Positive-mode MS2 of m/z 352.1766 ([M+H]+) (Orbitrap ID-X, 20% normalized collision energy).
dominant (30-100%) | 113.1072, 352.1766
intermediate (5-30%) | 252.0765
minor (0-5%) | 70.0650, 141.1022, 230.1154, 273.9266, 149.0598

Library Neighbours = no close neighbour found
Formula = C19H21N5O2
Fragments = 252.0765 C14H10N3O2+, 141.1022 C7H13N2O+, 113.1072 C6H13N2+, 70.0650 C4H8N+
Class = Benzodiazepines / 1,4-benzodiazepines
Groups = amide; lactam; tertiary amine; benzene ring; pyridine; piperazine
Name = pirenzepine
Smiles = CN1CCN(CC(=O)N2c3ccccc3C(=O)Nc3cccnc32)CC1
